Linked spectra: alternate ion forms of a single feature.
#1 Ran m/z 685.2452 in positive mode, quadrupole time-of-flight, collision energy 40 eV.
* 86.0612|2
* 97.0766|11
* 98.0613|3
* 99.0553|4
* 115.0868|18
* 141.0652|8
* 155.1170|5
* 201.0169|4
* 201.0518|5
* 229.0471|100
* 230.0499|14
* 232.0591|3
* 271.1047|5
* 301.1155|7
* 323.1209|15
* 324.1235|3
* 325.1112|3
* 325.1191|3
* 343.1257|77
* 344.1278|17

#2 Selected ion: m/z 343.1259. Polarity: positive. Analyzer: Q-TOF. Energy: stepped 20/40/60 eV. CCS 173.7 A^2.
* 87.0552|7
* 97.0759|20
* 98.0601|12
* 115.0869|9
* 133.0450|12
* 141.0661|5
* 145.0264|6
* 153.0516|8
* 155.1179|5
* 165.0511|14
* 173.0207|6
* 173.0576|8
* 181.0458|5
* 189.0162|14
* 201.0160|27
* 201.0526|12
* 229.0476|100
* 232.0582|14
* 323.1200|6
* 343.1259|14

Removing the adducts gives 342.1190 from 685.2452 as [2M+H]+; 342.1186 from 343.1259 as [M+H]+.
{"formula": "C16H17F3N2O3", "fragments": "from the [M+H]+ precursor, 229.0476 C11H8F3O2+; 201.0160 C9H4F3O2+; 189.0162 C8H4F3O2+; 165.0511 C10H7F2+; 97.0759 C5H9N2+", "smiles": "C=CCOc1ccc(C(F)(F)F)cc1C(=O)N1CCNC(=O)CC1", "name": "1-[2-(prop-2-en-1-yloxy)-5-(trifluoromethyl)benzoyl]-1,4-diazepan-5-one"}
